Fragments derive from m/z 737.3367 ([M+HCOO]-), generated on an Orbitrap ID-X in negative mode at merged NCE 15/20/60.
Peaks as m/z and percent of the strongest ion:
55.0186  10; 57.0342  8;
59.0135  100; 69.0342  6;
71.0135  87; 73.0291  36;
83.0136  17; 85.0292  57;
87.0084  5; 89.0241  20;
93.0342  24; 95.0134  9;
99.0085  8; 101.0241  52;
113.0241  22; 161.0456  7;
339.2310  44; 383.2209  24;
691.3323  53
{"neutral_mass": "692.3408", "formula": "C36H52O13", "diagnostic_ions": "113.0241 = hexuronic-acid or hexose ring fragment, 59.0135 = acetate or sugar cross-ring ion", "class": "Steroids and steroid derivatives / Steroid lactones", "smiles": "CC1OC(OC2C(CO)OC(OC3C=C4CCC5C(CCC6(C)C(c7ccc(=O)oc7)CCC56O)C4(C)CC3)C(O)C2O)C(O)C(O)C1O"}
